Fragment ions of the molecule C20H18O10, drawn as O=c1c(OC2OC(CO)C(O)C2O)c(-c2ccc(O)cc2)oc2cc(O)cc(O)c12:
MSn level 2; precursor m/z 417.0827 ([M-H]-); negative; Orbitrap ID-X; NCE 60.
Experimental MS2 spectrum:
strong (>30%): 255.029 [C14H7O5-] 227.034
medium (5-30%): 284.031 [C15H8O6-] 229.050
weak (<5%): 285.039 [C15H9O6-] 256.036 [C14H8O5-] 211.039 187.040
